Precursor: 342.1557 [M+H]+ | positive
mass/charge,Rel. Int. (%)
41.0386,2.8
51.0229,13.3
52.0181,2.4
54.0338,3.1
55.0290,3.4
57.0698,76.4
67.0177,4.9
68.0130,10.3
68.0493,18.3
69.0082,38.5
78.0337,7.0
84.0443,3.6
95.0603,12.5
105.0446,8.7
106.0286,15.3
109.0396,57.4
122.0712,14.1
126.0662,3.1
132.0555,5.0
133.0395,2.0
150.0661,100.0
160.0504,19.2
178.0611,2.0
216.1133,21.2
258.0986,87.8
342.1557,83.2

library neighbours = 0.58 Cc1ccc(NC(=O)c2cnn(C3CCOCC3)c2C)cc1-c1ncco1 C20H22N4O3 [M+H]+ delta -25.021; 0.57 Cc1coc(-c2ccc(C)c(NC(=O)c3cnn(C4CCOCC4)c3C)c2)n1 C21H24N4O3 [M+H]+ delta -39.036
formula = C17H19N5O3
fragments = 258.0986 C12H12N5O2+, 216.1133 C12H14N3O+, 160.0504 C8H6N3O+, 150.0661 C7H8N3O+, 122.0712 C6H8N3+, 109.0396 C5H5N2O+, 68.0493 C4H6N+, 57.0698 C4H9+
smiles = Cc1cc(=O)nc(-n2nc(-c3ccco3)cc2NC(=O)C(C)(C)C)[nH]1
instrument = Orbitrap ID-X, MSn scans merged into one pseudo-MS2
collision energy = stepped or merged NCE 20/30/40/60
